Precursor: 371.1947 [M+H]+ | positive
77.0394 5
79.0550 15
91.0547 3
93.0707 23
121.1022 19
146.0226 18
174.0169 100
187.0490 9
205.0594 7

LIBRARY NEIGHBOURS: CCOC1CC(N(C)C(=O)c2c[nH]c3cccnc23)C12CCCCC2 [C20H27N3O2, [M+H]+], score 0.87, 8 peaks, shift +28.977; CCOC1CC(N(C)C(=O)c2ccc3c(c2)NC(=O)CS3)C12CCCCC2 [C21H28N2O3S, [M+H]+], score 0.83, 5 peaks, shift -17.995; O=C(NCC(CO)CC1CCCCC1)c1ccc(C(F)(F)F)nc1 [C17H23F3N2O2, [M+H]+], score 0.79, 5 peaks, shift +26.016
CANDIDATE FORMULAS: C19H25F3N2O2 (+1.7 ppm), C14H28F2N4O3S (+6.5 ppm), C16H29F3N2O2S (-7.5 ppm), C15H21F3N8 (+8.9 ppm), C20H31ClO4 (-9.9 ppm); 64 CHNOPSFCl formulas within 10 ppm
FORMULA: C19H25F3N2O2
FRAGMENTS: 205.0594 C8H8F3N2O+, 187.0490 C8H6F3N2+, 174.0169 C7H3F3NO+
GROUPS: amide, pyridine, trifluoromethyl
SMILES: CCOC1CC(N(C)C(=O)c2ccc(C(F)(F)F)nc2)C12CCCCC2
INSTRUMENT: Bruker timsTOF Pro 2
COLLISION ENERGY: 40 eV
CCS: 187.5
